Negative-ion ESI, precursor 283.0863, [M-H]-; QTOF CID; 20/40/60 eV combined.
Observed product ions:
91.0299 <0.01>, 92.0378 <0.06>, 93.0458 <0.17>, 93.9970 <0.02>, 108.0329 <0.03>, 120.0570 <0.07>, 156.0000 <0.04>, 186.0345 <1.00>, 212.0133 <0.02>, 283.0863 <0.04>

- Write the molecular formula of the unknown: C11H16N4O3S
- Compound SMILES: CNS(=O)(=O)c1ccc(NC(=O)NC2CCC2)nc1
